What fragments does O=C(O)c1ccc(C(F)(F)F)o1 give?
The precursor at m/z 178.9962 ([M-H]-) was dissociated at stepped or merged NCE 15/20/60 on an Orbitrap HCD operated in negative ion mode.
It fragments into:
| m/z | rel. int. |
|---|---|
| 115.000 | 100 |
| 135.006 | 92 |
| 66.998 | 55 |
| 65.003 | 14 |
| 94.993 | 12 |
| 87.005 | 9 |
| 68.995 | 8 |
| 178.996 | 8 |
